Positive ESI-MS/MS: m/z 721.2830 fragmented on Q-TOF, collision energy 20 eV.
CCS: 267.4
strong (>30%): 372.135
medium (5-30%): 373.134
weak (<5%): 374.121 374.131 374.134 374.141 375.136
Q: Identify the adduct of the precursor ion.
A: [2M+Na]+
Q: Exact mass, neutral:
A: 349.1460
Q: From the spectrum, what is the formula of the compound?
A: C17H23N3O3S
Q: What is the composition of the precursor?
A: C34H46N6NaO6S2+
